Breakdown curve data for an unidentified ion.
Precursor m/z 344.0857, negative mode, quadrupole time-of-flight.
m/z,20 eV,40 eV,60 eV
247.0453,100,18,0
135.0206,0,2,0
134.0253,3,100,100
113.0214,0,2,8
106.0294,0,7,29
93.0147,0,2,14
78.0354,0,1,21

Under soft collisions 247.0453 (C13H7F2NO2-) leads; under hard collisions 134.0253 (C7H4NO2-) leads.
1. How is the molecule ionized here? [M-H]-
2. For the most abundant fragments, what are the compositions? 247.0453 C13H7F2NO2-; 134.0253 C7H4NO2-; 106.0294 C6H4NO-; 93.0147 C6H2F-; 78.0354 C5H4N-
3. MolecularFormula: C17H13F2N3O3
4. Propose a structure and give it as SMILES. Cc1noc(COc2ccc(NC(=O)c3cc(F)ccc3F)cc2)n1
